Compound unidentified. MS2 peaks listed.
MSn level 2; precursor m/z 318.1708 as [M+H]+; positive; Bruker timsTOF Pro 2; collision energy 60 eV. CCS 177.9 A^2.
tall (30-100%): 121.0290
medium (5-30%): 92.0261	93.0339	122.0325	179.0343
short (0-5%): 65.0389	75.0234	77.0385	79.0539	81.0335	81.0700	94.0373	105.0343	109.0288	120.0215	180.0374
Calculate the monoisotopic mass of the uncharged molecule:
317.1627
Ion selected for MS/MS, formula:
C18H24NO4+
Determine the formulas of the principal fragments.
179.0343 C9H7O4+, 121.0290 C7H5O2+, 93.0339 C6H5O+
What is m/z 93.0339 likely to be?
C6H5O+
If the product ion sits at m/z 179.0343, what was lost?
C9H17N
Any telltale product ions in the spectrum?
105.0343 = benzoyl; 77.0385 = phenyl
Neutral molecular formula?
C18H23NO4
Unsaturation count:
8
Identify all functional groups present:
carboxylic acid, amide, benzene ring, piperidine
Which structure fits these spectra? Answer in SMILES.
CC=CCC1CCCN(C(=O)c2ccc(OCC(=O)O)cc2)C1
